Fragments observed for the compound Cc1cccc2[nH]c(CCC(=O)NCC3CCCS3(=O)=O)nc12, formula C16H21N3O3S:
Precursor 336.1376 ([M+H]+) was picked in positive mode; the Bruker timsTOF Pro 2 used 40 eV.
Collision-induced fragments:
187.0871 ... 999, 145.0764 ... 464, 159.0921 ... 114
